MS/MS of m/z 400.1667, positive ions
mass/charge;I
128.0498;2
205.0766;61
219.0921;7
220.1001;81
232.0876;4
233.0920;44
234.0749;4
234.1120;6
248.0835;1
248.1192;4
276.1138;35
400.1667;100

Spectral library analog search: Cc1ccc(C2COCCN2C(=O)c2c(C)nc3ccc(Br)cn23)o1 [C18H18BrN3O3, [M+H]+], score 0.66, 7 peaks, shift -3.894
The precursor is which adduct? [M+H]+
What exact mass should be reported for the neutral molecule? 399.1583
What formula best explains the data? C24H21N3O3
Elemental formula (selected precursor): C24H22N3O3+
Sum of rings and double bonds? 16
Proposed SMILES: COc1ccccc1OCCNC(=O)c1cc(-c2cccnc2)nc2ccccc12
MS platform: Bruker timsTOF Pro 2
Collision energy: stepped 20/40/60 eV
Collision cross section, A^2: 197.4
